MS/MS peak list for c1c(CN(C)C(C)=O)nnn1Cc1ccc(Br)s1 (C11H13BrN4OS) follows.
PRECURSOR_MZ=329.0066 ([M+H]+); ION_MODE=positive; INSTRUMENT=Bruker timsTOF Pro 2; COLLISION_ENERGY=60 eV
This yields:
174.9218[100%], 96.0038[77%], 94.9960[13%], 69.9880[5%]
